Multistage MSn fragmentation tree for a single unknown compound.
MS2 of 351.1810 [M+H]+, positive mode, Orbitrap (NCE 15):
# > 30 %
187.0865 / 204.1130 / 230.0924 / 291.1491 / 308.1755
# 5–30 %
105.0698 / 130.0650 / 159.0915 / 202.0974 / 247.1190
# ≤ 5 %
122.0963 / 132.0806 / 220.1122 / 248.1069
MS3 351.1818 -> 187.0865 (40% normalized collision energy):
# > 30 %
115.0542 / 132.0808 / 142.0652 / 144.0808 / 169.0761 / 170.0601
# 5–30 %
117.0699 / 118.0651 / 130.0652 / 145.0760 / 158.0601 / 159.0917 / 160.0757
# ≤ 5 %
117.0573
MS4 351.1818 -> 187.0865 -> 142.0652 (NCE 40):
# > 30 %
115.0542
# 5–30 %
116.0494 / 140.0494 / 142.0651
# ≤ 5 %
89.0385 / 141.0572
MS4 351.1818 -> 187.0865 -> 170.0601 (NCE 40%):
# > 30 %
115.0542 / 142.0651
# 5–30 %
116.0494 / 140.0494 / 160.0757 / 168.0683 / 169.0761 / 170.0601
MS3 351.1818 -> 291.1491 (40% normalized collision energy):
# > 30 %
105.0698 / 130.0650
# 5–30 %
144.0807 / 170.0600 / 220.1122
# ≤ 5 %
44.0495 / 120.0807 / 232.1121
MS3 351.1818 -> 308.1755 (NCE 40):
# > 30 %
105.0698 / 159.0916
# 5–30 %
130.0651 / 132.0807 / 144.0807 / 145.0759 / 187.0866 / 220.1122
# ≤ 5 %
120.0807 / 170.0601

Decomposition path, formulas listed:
C20H23N4O2+ -(C9H12N2O)-> C11H11N2O+ -(CH3NO)-> C10H8N+
C20H23N4O2+ -(C9H12N2O)-> C11H11N2O+ -(H3N)-> C11H8NO+
C20H23N4O2+ -(CH4N2O)-> C19H19N2O+
C20H23N4O2+ -(CHNO)-> C19H22N3O+
Formula: C20H22N4O2
Smiles: c1cccc(C(C)NC(=O)C(Cc2c[nH]c3ccccc23)NC(N)=O)c1
